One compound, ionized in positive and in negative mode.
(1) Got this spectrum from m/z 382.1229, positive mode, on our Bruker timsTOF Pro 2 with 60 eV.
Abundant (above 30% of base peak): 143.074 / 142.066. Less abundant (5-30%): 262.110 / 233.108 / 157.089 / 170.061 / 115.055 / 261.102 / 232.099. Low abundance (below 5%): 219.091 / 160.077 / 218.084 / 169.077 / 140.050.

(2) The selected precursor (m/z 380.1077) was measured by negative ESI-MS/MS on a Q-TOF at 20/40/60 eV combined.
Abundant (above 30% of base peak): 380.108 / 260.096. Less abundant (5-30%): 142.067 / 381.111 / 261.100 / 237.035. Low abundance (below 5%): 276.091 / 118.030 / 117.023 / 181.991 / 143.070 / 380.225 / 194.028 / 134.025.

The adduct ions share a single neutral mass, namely 381.1156 from 382.1229 as [M+H]+; 381.1150 from 380.1077 as [M-H]-.
- Which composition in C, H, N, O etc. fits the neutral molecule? C20H19N3O3S
- Main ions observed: from the [M-H]- precursor, 260.096 C17H12N2O-, 142.067 C10H8N-, 118.030 C7H4NO-
- Enter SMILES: Cc1cc(C(=O)Nc2ccc(S(=O)(=O)NC3CC3)cc2)c2ccccc2n1
